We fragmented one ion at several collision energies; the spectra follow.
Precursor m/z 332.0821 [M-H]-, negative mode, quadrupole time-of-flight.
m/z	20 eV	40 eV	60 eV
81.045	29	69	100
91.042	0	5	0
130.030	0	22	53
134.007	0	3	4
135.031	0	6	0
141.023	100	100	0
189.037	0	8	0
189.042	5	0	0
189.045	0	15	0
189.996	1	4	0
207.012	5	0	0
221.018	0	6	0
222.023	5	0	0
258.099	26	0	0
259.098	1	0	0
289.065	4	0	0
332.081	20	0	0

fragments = 141.023 C4H5N4S-, 130.030 C8H4NO-
formula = C14H15N5O3S
smiles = COC(=O)c1cccc(NC(=O)CSc2nnnn2C2CC2)c1
